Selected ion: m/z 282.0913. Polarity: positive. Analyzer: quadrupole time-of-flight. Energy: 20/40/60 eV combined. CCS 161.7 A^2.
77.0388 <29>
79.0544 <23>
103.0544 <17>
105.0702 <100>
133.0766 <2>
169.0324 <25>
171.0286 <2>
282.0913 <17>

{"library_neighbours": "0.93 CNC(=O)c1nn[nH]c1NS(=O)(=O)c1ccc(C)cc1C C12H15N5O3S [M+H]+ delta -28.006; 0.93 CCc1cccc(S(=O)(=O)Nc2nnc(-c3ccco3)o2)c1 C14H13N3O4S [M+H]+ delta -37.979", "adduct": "[M+H]+", "candidate_formulas": "C12H15N3O3S (+2.2 ppm), C11H18Cl2FN3 (-7.7 ppm), C9H19N3O3S2 (-9.8 ppm); 32 CHNOPSFCl formulas within 10 ppm", "formula": "C12H15N3O3S", "smiles": "CCc1nnc(NS(=O)(=O)c2ccc(C)cc2C)o1"}
